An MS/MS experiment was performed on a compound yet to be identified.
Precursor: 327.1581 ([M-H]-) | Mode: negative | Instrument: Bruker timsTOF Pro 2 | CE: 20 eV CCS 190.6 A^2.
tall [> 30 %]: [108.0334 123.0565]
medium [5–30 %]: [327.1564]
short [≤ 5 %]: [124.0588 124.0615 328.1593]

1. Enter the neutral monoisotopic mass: 328.1648
2. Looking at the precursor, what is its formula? C16H19N6O2-
3. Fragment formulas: 123.0565 C6H7N2O-
4. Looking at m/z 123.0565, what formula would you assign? C6H7N2O-
5. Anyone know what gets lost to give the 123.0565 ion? C10H12N4O
6. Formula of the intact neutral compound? C16H20N6O2
7. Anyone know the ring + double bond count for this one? 10
8. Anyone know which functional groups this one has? methoxy; urea; pyridine; piperidine; pyrimidine
9. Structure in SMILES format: COc1ccc(NC(=O)NC2CCN(c3ncccn3)CC2)cn1
10. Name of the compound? 3-(6-methoxypyridin-3-yl)-1-[1-(pyrimidin-2-yl)piperidin-4-yl]urea
